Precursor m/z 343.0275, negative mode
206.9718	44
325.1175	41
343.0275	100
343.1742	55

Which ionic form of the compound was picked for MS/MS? [M+Cl]-. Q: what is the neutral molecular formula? C12H10ClFN6O. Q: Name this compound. N~1~-{[5-(3-chloro-4-fluorophenyl)furan-2-yl]methyl}-1H-tetrazole-1,5-diamine. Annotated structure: Nc1nnnn1NCc1ccc(-c2ccc(F)c(Cl)c2)o1. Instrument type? Orbitrap ID-X. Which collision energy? NCE 15%.
